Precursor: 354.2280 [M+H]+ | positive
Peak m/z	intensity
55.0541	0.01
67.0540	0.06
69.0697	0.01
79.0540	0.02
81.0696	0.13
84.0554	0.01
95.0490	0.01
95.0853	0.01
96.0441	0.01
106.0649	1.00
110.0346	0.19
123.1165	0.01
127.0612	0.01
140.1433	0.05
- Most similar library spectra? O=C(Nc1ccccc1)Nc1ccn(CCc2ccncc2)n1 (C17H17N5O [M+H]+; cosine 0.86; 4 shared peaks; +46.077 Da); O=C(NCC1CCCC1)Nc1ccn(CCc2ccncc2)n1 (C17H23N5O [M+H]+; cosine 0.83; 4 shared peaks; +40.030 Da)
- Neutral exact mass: 353.2216
- Candidate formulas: C20H35NS2 (-1.0 ppm), C16H32FNO6 (-1.8 ppm), C20H27N5O (-2.4 ppm); 11 CHNOPSFCl formulas within 5 ppm
- Which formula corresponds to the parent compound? C20H27N5O
- Top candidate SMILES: CC1CCN(C(=O)Nc2ccn(CCc3ccncc3)n2)CC12CCC2
- Instrument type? Orbitrap ID-X
- Which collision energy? NCE 60%
